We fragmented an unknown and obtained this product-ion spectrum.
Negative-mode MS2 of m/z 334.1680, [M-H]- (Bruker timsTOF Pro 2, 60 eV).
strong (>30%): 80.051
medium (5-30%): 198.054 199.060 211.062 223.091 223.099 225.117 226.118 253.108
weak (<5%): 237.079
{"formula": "C19H21N5O", "name": "1-methyl-N-(3-{5H,6H,7H,8H,9H-[1,2,4]triazolo[4,3-a]azepin-3-yl}phenyl)-1H-pyrrole-2-carboxamide", "smiles": "Cn1cccc1C(=O)Nc1cccc(-c2nnc3n2CCCCC3)c1"}
